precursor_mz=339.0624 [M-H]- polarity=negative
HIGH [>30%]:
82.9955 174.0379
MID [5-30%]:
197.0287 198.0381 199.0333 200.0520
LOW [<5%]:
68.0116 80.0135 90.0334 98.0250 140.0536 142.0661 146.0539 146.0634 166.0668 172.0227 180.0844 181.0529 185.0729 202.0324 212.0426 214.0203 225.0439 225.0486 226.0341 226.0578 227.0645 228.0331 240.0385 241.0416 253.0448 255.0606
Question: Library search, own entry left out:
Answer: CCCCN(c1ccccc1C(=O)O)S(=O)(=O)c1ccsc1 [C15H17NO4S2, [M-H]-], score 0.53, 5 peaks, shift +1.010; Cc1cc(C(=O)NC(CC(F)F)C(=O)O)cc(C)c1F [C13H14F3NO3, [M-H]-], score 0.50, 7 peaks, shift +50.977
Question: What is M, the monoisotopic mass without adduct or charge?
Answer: 340.0693
Question: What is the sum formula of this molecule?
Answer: C15H14F2N2O3S
Question: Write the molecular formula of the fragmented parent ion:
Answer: C15H13F2N2O3S-
Question: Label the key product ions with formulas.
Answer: 199.0333 C11H7N2S-; 174.0379 C10H8NS-; 172.0227 C10H6NS-
Question: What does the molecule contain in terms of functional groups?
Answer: carboxylic acid; amide; pyridine; thiophene
Question: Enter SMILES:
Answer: Cc1nc(-c2cccs2)ccc1C(=O)NC(CC(F)F)C(=O)O
Question: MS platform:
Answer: Bruker timsTOF Pro 2
Question: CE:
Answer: 60 eV
Question: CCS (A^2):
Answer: 181.0
